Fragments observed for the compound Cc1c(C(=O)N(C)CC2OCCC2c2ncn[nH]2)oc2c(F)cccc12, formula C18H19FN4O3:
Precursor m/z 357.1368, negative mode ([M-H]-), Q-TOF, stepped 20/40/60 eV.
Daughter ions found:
strong (>30%): 357.1382 [C18H18FN4O3-]
medium (5-30%): 95.0285 120.0570 [C6H6N3-] 121.0438 121.0478 [C8H6F-] 149.0406 [C9H6FO-] 206.0622 [C11H9FNO2-] 307.1212 337.1337 [C18H17N4O3-]
weak (<5%): 107.0488 307.1072
Collision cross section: 189.2
